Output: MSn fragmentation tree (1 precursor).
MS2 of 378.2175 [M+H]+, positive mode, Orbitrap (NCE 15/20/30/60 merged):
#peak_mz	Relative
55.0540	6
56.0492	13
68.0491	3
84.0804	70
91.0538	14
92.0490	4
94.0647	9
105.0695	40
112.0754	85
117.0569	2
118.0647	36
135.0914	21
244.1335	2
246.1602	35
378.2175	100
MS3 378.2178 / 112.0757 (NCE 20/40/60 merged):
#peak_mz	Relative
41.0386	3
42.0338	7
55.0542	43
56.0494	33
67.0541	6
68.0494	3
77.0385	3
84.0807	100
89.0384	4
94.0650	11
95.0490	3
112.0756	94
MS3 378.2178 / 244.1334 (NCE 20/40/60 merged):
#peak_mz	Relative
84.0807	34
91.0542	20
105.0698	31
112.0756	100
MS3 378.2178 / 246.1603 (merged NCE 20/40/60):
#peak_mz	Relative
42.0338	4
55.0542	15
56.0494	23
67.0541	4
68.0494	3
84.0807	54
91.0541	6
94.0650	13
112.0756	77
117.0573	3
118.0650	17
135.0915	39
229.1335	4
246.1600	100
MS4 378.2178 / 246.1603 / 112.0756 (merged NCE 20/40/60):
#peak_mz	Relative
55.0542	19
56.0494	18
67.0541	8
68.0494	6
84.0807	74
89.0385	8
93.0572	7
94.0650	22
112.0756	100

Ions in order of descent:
C23H28N3O2+, minus C17H18N2O gives C6H10NO+
C23H28N3O2+, minus C8H10N2 gives C15H18NO2+
C23H28N3O2+, minus C9H8O gives C14H20N3O+, minus C8H10N2 gives C6H10NO+
Q: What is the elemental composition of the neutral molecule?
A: C23H27N3O2
Q: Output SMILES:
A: C1(C(=O)NC2CC2c2cccnc2)CCN(C(=O)CCc2ccccc2)CC1
